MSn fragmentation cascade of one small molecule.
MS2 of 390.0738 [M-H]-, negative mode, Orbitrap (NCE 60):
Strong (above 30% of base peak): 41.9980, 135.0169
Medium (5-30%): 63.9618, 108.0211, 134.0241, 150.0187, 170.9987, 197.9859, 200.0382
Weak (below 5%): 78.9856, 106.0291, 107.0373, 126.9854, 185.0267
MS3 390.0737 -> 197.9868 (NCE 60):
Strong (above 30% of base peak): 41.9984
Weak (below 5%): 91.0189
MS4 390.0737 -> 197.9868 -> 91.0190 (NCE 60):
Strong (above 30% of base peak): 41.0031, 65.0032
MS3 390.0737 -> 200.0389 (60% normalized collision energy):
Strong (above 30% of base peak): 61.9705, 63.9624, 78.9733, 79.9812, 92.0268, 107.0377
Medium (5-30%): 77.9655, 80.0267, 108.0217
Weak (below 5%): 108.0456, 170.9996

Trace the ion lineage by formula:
C15H15F3N3O4S- -(C8H11F3N2)-> C7H4NO4S- -(CHNO3S)-> C6H3O-
C15H15F3N3O4S- -(C7H5F3N2O)-> C8H10NO3S-
Q: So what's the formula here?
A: C15H16F3N3O4S
Q: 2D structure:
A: CCOc1cccc(S(=O)(=O)NC(=O)C(C)n2ccc(C(F)(F)F)n2)c1
